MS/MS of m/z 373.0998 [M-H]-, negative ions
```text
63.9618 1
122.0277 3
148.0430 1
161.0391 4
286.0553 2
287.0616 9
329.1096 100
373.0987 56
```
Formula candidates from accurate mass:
C16H23ClN2O4S (+1.0 ppm), C16H16FN6O2P (+3.8 ppm), C16H24Cl2N4S (-7.5 ppm), C10H20F6N4S2 (+9.9 ppm); 140 CHNOPSFCl formulas within 10 ppm
Elemental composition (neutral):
C16H23ClN2O4S
Which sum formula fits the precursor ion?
C16H22ClN2O4S-
Formula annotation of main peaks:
329.1096 C15H22ClN2O2S-, 287.0616 C12H16ClN2O2S-, 161.0391 C5H9N2O2S-, 122.0277 C3H8NO2S-
Substructure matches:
carboxylic acid, tertiary amine, sulfonamide, benzene ring, piperidine, aryl chloride
Please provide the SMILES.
CCCS(=O)(=O)NC1CCN(Cc2c(Cl)cccc2C(=O)O)CC1
Which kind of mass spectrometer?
Bruker timsTOF Pro 2
Which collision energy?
stepped 20/40/60 eV
CCS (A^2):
191.8
